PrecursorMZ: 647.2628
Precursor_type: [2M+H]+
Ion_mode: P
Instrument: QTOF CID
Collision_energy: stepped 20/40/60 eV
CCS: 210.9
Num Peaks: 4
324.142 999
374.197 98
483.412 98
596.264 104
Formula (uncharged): C18H17N3O3. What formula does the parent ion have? C36H35N6O6+.
